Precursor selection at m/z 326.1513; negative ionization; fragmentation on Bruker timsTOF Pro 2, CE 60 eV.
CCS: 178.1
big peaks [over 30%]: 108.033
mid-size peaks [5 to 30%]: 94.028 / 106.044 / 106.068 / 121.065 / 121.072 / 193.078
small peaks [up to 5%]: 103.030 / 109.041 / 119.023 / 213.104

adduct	[M-H]-
candidate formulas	C18H21N3O3 (+0.9 ppm), C15H22FN3O4 (-2.6 ppm), C12H22N7O2P (+4.0 ppm), C16H26NO4P (-4.2 ppm), C12H26ClN3O5 (+7.6 ppm); 37 CHNOPSFCl formulas within 10 ppm
formula	C18H21N3O3
fragments	193.078 C13H9N2-; 121.065 C8H9O-; 108.033 C5H4N2O-
smiles	C(C)(=O)N(C)CC(=O)Nc1cccnc1Oc1cccc(C)c1C
